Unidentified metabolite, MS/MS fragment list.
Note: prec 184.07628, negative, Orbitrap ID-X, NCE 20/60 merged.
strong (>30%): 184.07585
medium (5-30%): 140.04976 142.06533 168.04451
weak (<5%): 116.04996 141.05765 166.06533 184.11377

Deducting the [M-H]- adduct from the precursor gives 184.07628 + 1.0073 = 185.0836 Da.
Formula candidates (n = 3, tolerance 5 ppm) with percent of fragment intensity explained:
C12H11NO -2.7 ppm, 100%
C7H11F4N +4.3 ppm, 0%
C4H13ClFN5 -4.3 ppm, 13%
Peak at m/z 142.06533: consistent with C10H8N- from C12H11NO, impossible for C4H13ClFN5.
C12H11NO was retained as the molecular formula: -2.7 ppm, RDBE 8, best fragment agreement.
Peak-by-peak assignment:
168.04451 C11H6NO-, loss of CH4
142.06533 C10H8N-, loss of C2H2O
140.04976 C10H6N-, loss of C2H4O
Portions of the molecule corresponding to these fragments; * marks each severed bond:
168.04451 *C(=O)C=Cc1c[nH]c2ccccc12
142.06533 *C=Cc1c[nH]c2ccccc12
140.04976 *C=Cc1c[nH]c2ccccc12
These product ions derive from [nH]1cc(C=CC(C)=O)c2ccccc12, molecular formula C12H11NO.
